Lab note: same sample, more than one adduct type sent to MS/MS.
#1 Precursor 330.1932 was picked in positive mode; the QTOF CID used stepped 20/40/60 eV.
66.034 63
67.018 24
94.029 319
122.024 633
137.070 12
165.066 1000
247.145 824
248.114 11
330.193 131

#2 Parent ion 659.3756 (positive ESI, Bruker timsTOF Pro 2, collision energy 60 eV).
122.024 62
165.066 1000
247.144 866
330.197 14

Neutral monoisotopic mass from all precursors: 329.1859 from 330.1932 as [M+H]+; 329.1842 from 659.3756 as [2M+H]+.
1. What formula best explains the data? C17H23N5O2
2. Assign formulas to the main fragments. from the [2M+H]+ precursor, 247.144 C14H19N2O2+; 165.066 C8H9N2O2+; 122.024 C6H4NO2+
3. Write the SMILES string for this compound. n1(CCNC(=O)c2ccnc(OC3CCCCC3)c2)cnnc1C
